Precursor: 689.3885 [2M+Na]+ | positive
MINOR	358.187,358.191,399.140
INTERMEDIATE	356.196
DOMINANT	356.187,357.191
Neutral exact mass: 333.1987
Proposed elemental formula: C17H27N5S
MS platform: Bruker timsTOF Pro 2
Energy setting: 20 eV
CCS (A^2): 262.8
